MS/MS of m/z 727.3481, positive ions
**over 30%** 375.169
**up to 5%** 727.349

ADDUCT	[2M+Na]+
FORMULA	C21H24N2O3
INSTRUMENT	Bruker timsTOF Pro 2
COLLISION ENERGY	stepped 20/40/60 eV
CCS	282.3
